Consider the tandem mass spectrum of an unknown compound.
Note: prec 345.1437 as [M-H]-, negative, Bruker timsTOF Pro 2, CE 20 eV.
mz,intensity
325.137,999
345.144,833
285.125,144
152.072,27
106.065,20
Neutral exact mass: 346.1504. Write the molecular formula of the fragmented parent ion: C16H20F3N2O3-. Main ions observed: 325.137 C16H19F2N2O3-, 285.125 C16H17N2O3-. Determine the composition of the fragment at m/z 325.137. C16H19F2N2O3-. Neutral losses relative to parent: FH (hydrogen fluoride) to 325.137. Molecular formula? C16H21F3N2O3. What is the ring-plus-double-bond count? 6. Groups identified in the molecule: amide, methoxy, tertiary amine, benzene ring, piperidine, trifluoromethyl. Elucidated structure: COc1cc(NC(=O)CN2CCCC(C(F)(F)F)C2)cc(OC)c1.
